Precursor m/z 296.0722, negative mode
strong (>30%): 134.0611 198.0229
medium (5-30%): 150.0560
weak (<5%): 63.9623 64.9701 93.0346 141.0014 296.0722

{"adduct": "[M-H]-", "neutral_mass": "297.0783", "candidate_formulas": "C14H17Cl2N3 (-1.6 ppm), C9H13F6NO3 (-1.6 ppm), C17H12FNO3 (-2.2 ppm), C11H20ClNO4S (-2.3 ppm), C12H15N3O4S (+3.9 ppm); 22 CHNOPSFCl formulas within 5 ppm", "formula": "C12H15N3O4S", "groups": "amide, lactam, sulfonamide, benzene ring, piperazine", "smiles": "CNC(=O)c1cccc(S(=O)(=O)N2CCNC(=O)C2)c1", "instrument": "Orbitrap ID-X, MSn scans merged into one pseudo-MS2", "collision_energy": "merged NCE 20/30/40/60"}
